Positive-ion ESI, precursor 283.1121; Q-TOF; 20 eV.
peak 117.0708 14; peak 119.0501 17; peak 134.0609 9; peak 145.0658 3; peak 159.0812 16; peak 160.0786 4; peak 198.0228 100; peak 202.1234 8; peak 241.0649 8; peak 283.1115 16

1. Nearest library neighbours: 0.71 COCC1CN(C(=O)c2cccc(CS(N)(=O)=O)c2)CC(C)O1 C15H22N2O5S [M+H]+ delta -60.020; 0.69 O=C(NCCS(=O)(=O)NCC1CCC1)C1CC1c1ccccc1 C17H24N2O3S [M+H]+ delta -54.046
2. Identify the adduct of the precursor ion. [M+H]+
3. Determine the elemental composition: C13H18N2O3S
4. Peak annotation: 241.0649 C10H13N2O3S+; 202.1234 C13H16NO+; 198.0228 C8H8NO3S+; 159.0812 C11H11O+; 134.0609 C8H8NO+; 119.0501 C8H7O+
5. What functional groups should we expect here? amide; sulfonamide; benzene ring
6. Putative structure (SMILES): C=CCC(C)NC(=O)c1cccc(CS(N)(=O)=O)c1
